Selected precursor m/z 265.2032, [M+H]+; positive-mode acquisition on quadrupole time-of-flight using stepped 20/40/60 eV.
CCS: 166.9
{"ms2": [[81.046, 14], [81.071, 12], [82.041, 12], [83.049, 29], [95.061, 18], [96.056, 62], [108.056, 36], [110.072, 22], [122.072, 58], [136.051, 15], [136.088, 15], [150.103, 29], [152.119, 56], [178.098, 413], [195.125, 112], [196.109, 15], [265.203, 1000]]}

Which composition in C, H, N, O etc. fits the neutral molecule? C14H24N4O
Formula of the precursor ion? C14H25N4O+
Assign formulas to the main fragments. 195.125 C9H15N4O+; 178.098 C9H12N3O+; 152.119 C8H14N3+; 122.072 C6H8N3+; 108.056 C5H6N3+; 96.056 C4H6N3+
Top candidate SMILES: CCC(CC)NC(=O)c1nnc2n1CCCCCC2
